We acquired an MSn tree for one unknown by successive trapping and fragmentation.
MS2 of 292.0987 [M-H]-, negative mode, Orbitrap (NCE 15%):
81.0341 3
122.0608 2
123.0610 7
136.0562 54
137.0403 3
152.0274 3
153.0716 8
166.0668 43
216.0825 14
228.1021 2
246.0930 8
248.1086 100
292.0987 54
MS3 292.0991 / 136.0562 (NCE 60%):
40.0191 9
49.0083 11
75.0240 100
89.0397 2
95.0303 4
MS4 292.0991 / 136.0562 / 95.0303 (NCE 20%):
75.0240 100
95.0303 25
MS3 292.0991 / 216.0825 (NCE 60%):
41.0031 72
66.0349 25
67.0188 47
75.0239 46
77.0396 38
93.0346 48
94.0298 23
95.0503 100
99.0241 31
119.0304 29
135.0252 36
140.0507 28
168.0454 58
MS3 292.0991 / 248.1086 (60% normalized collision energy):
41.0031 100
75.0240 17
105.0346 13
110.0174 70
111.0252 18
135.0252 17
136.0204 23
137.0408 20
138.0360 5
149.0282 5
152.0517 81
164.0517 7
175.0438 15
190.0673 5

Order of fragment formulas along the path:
C15H15FNO4-, minus C7H8O4 gives C8H7FN-, minus C2H3N gives C6H4F-
C15H15FNO4-, minus C2H4O3 gives C13H11FNO-
C15H15FNO4-, minus CO2 gives C14H15FNO2-
What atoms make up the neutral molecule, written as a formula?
C15H16FNO4
Which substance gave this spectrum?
5-({[1-(3-fluoro-4-methoxyphenyl)ethyl]amino}methyl)furan-2-carboxylic acid
Give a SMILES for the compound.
COc1ccc(C(C)NCc2ccc(C(=O)O)o2)cc1F
